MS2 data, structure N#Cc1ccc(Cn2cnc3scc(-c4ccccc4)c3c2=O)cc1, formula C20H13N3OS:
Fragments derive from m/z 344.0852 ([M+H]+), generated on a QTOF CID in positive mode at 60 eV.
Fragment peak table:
mz,intensity,formula
89.0387,65,C7H5+
116.0499,100,C8H6N+
147.0263,2,
172.0226,3,
173.0296,2,
227.0276,4,C12H7N2OS+
Ion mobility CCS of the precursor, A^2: 182.5
